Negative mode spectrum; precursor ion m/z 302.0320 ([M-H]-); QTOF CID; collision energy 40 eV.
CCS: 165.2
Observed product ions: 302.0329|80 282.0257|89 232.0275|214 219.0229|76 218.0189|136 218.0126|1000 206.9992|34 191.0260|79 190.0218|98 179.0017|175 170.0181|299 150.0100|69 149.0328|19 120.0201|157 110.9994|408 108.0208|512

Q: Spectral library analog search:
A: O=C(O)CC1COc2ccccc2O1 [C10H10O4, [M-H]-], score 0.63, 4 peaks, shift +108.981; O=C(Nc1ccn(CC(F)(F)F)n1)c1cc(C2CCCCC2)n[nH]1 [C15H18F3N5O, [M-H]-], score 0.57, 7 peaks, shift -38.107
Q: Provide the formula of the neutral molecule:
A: C12H9ClF3N3O
Q: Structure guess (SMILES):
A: O=C(Nc1ccn(CC(F)(F)F)n1)c1ccc(Cl)cc1
